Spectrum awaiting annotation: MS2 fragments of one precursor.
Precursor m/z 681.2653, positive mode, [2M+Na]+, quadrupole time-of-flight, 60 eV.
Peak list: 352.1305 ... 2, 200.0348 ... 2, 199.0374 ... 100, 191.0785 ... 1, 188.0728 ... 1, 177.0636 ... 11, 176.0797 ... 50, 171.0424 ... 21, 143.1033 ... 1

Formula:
C17H19N3O4
SMILES:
CCCc1cc(C(=O)NC(C(=O)O)c2ccc3c(c2)CCO3)[nH]n1
Which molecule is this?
2-(2,3-dihydro-1-benzofuran-5-yl)-2-[(3-propyl-1H-pyrazol-5-yl)formamido]acetic acid
